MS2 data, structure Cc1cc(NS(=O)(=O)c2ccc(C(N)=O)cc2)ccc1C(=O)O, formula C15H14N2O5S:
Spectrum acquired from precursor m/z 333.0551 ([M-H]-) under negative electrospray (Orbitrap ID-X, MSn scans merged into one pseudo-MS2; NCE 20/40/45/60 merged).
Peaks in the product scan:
- +++ (>30%): 333.054	225.103	207.093	182.097
- ++ (5-30%): 289.065	246.059	205.077	180.082	117.046	106.066	105.058	92.051
